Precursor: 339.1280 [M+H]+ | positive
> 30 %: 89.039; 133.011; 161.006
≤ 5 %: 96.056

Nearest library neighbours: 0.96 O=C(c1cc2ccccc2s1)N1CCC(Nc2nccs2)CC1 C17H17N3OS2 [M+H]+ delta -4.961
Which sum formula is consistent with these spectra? C18H18N4OS
Parent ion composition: C18H19N4OS+
Top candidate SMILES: O=C(c1cc2ccccc2s1)N1CCC(Nc2cccnn2)CC1
Instrument: Bruker timsTOF Pro 2
Energy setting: 60 eV
CCS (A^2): 178.5
